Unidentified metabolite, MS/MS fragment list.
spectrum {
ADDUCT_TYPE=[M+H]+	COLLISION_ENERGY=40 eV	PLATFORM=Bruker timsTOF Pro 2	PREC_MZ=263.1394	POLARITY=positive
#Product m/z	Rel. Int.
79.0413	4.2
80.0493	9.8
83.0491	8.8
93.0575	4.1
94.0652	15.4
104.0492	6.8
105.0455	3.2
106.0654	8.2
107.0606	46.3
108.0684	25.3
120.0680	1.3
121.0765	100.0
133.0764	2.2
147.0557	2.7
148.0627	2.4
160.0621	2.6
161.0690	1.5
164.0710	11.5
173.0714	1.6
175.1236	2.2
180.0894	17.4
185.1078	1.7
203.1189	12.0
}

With [M+H]+ as the ion type, we get M = 263.1394 - 1.0073 = 262.1321.
A 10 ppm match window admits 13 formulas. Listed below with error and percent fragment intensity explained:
C14H18N2O3 +1.5 ppm, 99%
C8H19N6O2P +5.4 ppm, 93%
C7H15FN8O2 +7.3 ppm, 96%
C12H15FN6 -8.0 ppm, 90%
Fragment-based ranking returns C14H18N2O3; error = +1.5 ppm, RDBE = 7.
Product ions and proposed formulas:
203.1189 C12H15N2O+, loss of C2H4O2
180.0894 C9H12N2O2+, loss of C5H7O
164.0710 C9H10NO2+, loss of C5H9NO
121.0765 C7H9N2+, loss of C7H10O3
108.0684 C6H8N2+, loss of C8H11O3
107.0606 C6H7N2+, loss of C8H12O3
94.0652 C6H8N+, loss of C8H11NO3
Fragment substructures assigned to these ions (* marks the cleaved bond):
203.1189 *CC(NC(=O)C1CC1C)c1ccncc1
180.0894 *NC(CC(=O)OC)c1ccncc1
164.0710 *C(CC(=O)OC)c1ccncc1
121.0765 *CC(N*)c1ccncc1
The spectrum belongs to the C14H18N2O3 compound c1(C(CC(=O)OC)NC(=O)C2CC2C)ccncc1.
